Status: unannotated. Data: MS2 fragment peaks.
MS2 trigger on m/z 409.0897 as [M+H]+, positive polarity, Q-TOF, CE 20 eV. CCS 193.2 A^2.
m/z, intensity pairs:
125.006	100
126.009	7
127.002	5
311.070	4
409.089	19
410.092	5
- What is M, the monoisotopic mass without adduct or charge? 408.0814
- Elemental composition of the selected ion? C18H21N2O5S2+
- Identify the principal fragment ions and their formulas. 311.070 C13H15N2O5S+; 125.006 C6H5OS+
- Peak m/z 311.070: C13H15N2O5S+
- From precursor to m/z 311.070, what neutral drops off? C5H6S
- Formula: C18H20N2O5S2
- Anyone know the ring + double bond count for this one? 10
- Functional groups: amide; sulfonamide; benzene ring; piperazine; thiophene
- Structure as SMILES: Cc1ccsc1C(=O)N1CCN(S(=O)(=O)c2ccc3c(c2)OCCO3)CC1
